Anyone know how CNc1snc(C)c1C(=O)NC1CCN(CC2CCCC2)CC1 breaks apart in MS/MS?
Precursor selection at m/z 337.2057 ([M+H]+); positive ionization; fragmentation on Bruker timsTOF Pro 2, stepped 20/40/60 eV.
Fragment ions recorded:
# ABUNDANT [over 30%]
155.0279 [C6H7N2OS+] 166.1595 [C11H20N+] 337.2064 [C17H29N4OS+]
# LESS ABUNDANT [5 to 30%]
82.0285 [C4H4NO+] 86.0056 98.0967 [C6H12N+] 114.0010 183.1861 [C11H23N2+]
Ion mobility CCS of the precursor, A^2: 182.6
